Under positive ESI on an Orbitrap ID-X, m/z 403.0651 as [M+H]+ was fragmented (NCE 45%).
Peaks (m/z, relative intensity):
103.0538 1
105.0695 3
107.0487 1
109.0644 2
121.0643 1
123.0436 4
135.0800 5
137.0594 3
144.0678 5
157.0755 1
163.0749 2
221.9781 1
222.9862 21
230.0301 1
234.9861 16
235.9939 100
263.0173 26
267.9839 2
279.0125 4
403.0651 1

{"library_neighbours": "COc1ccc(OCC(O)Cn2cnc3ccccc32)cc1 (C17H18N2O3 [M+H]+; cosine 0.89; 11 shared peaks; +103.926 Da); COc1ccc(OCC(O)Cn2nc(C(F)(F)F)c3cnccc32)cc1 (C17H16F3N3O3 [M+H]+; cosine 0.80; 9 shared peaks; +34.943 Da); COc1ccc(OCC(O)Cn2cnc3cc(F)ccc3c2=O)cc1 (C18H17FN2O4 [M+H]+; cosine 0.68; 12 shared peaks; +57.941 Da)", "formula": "C19H19BrN2O3", "smiles": "COc1ccc(OCC(O)Cn2cnc(-c3ccc(Br)cc3)c2)cc1"}
